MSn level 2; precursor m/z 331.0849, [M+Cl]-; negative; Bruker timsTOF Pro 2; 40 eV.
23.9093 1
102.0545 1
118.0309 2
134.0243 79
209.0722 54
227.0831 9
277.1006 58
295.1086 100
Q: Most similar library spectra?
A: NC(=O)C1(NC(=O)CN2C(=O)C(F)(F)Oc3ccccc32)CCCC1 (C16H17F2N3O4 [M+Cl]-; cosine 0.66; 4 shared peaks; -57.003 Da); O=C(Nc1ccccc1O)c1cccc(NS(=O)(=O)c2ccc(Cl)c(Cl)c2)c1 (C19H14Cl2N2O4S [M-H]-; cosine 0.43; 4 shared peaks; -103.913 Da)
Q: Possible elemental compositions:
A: C17H16N2O3 (-2.0 ppm), C12H16F4N2O2 (+2.4 ppm), C10H13FN8O2 (+3.2 ppm), C14H23ClF2S (-7.5 ppm); 34 CHNOPSFCl formulas within 10 ppm
Q: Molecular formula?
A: C17H16N2O3
Q: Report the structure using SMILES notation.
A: O=C(Nc1ccccc1O)c1cccc(NC(=O)C2CC2)c1
Q: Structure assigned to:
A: 3-cyclopropaneamido-N-(2-hydroxyphenyl)benzamide
